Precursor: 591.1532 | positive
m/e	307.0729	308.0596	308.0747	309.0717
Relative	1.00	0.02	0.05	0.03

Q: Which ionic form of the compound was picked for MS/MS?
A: [2M+Na]+
Q: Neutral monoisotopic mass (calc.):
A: 284.0831
Q: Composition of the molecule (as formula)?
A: C12H16N2O4S
Q: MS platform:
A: Bruker timsTOF Pro 2
Q: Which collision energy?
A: 40 eV
Q: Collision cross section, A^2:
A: 223.8
